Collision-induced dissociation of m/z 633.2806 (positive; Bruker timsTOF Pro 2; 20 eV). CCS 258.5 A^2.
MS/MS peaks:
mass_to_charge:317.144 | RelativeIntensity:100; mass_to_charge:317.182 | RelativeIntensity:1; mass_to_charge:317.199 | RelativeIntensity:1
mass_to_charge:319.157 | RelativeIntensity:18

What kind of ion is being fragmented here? [2M+H]+. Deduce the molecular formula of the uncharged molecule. C16H20N4OS. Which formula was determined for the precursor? C32H41N8O2S2+.
